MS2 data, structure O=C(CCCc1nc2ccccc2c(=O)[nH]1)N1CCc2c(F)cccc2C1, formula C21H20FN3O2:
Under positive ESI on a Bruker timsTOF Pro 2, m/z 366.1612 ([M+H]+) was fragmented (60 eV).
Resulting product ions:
# m/z	height
187.088	1.000
173.072	0.235
120.045	0.076
161.072	0.066
144.045	0.063
170.061	0.056
152.088	0.054
92.050	0.051
144.082	0.050
146.061	0.048
169.077	0.045
123.061	0.043
150.073	0.038
145.042	0.034
115.055	0.033
142.066	0.032
Collision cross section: 190.3
